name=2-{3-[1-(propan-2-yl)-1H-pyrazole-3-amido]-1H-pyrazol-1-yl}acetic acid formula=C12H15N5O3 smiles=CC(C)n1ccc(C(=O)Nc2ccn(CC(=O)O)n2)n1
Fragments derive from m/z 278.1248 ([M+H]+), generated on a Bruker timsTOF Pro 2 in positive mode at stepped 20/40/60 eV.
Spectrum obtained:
strong (>30%): 95.024 [C4H3N2O+] 137.071 [C7H9N2O+]
medium (5-30%): 218.068 [C9H8N5O2+] 260.114 [C12H14N5O2+] 278.125 [C12H16N5O3+]
weak (<5%): 96.056 [C4H6N3+]
Ion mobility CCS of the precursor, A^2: 167.8
